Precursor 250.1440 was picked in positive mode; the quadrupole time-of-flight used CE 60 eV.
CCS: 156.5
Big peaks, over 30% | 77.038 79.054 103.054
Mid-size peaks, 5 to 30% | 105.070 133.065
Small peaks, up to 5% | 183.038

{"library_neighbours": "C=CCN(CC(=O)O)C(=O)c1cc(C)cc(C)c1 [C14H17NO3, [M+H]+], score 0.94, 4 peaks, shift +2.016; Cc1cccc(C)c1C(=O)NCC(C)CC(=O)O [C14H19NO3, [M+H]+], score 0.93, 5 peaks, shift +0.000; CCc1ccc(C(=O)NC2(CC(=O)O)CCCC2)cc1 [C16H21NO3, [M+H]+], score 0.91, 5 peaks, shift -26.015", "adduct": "[M+H]+", "formula": "C14H19NO3", "fragments": "133.065 C9H9O+; 105.070 C8H9+; 103.054 C8H7+; 79.054 C6H7+; 77.038 C6H5+", "diagnostic_ions": "77.038 = phenyl", "smiles": "CCc1ccc(C(=O)N(C)C(CC)C(=O)O)cc1"}
